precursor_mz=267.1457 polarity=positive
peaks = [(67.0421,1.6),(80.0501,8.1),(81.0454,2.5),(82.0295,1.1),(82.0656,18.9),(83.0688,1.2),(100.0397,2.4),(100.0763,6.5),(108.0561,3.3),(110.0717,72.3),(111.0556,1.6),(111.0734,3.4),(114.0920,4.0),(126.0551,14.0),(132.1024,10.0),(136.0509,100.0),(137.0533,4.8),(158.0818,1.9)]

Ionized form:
[M+H]+
Neutral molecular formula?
C12H18N4O3
Assigned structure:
COC1CC(CO)N(C(=O)Nc2ccnnc2C)C1
MS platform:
Bruker timsTOF Pro 2
CE:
40 eV
Collision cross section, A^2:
161.1
